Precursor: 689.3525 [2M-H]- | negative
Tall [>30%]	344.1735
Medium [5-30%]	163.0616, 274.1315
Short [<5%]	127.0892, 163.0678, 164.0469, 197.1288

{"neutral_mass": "345.1801", "formula": "C17H23N5O3", "rdbe": "9", "groups": "amide, piperidine, furan", "smiles": "CCCC(=O)N1CCCCC1C(=O)NCc1nc(-c2ccco2)n[nH]1", "instrument": "Bruker timsTOF Pro 2", "collision_energy": "20/40/60 eV combined", "ccs": "260.5"}
